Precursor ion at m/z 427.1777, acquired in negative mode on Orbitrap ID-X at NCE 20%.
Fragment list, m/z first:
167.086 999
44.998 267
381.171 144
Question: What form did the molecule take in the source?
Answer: [M+HCOO]-
Question: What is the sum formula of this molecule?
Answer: C24H22N4O
Question: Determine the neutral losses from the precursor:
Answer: CH2O2 (formic acid from the adduct) to 381.171
Question: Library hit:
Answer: 2,2-diphenyl-N-{2-[4-(pyridin-3-yl)-1H-pyrazol-1-yl]ethyl}acetamide
Question: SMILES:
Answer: N(CCn1cc(-c2cccnc2)cn1)C(=O)C(c1ccccc1)c1ccccc1
